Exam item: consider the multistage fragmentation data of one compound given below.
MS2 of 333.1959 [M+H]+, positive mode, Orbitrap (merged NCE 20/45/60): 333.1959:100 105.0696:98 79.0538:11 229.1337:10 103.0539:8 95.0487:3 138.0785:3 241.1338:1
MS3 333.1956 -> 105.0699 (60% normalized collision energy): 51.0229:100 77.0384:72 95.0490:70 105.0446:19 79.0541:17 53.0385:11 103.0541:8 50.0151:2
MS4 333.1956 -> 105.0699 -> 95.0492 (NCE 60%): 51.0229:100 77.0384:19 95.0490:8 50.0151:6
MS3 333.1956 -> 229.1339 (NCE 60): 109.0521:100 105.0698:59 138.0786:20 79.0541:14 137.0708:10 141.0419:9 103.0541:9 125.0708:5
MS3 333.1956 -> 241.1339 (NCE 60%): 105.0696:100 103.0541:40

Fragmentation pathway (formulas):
C22H25N2O+ -(C14H16N2O)-> C8H9+
C22H25N2O+ -(C8H8)-> C14H17N2O+
C22H25N2O+ -(C7H8)-> C15H17N2O+
Anyone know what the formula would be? C22H24N2O
Write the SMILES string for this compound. Cc1cc(NCCc2ccccc2)cc(=O)n1CCc1ccccc1
